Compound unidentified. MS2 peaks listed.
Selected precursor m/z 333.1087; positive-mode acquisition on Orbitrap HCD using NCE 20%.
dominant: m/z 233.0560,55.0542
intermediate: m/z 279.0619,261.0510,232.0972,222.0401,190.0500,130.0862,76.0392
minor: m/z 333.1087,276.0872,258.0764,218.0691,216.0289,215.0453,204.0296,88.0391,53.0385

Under [M+H]+, neutral M equals 333.1087 - 1.0073 = 332.1014 Da.
The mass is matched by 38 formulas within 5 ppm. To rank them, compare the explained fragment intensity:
C16H16N2O6 +1.8 ppm, 100%
C14H18F2N2O3S +2.4 ppm, 100%
C8H18ClFN6O5 +0.9 ppm, 97%
C10H17N6O5P +4.9 ppm, 95%
Rather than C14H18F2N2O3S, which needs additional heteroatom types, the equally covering C16H16N2O6 is selected (+1.8 ppm, RDBE 10).
Top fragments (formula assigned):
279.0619 C12H11N2O6+, loss of C4H6
233.0560 C11H9N2O4+, loss of C5H8O2
232.0972 C13H14NO3+, loss of C3H3NO3
76.0392 C2H6NO2+, loss of C14H11NO4
55.0542 C4H7+, loss of C12H10N2O6
Fragment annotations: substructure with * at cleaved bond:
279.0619 *On1c(=O)c(C(=O)NCC(=O)O)c(O)c2ccccc21
232.0972 *c1c(O)c2ccccc2n(OCC2CC2)c1=O
76.0392 *NCC(=O)O
55.0542 *CC1CC1
Which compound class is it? Amino acids, peptides, and analogues
Best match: Desidustat (C16H16N2O6), SMILES O=C(O)CNC(=O)c1c(O)c2ccccc2n(OCC2CC2)c1=O
